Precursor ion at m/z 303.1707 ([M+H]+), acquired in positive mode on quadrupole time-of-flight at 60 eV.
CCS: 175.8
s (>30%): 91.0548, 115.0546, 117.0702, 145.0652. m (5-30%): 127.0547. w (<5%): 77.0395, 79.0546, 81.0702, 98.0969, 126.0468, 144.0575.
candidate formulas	C10H22N8OS (-1.0 ppm), C17H22N2O3 (+1.3 ppm), C15H19FN6 (-6.9 ppm), C17H25ClF2 (+7.1 ppm); 21 CHNOPSFCl formulas within 10 ppm
formula	C17H22N2O3
fragments	145.0652 C10H9O+, 127.0547 C10H7+, 117.0702 C9H9+, 115.0546 C9H7+, 91.0548 C7H7+
groups	alcohol, urea, benzene ring, piperidine, furan
smiles	CC(NC(=O)N1CCC(C)(O)CC1)c1cc2ccccc2o1
name	N-[(1S)-1-(1-benzofuran-2-yl)ethyl]-4-hydroxy-4-methylpiperidine-1-carboxamide
